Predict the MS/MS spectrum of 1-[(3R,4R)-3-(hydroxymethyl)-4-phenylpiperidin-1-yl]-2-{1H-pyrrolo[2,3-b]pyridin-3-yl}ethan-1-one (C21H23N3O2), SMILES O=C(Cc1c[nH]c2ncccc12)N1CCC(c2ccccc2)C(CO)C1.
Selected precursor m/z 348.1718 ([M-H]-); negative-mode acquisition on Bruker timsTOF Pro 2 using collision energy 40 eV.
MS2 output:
<pre>
129.0464: 0.35 [C8H5N2-]
131.0615: 0.41 [C8H7N2-]
133.0654: 0.08 [C9H9O-]
144.0558: 0.03 [C8H6N3-]
147.0549: 0.04
157.0404: 0.16 [C9H5N2O-]
159.0549: 0.03 [C9H7N2O-]
174.0673: 0.14 [C9H8N3O-]
188.1074: 0.04 [C12H14NO-]
318.1611: 1.00 [C20H20N3O-]
348.1727: 0.25 [C21H22N3O2-]
</pre>
CCS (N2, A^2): 180.3
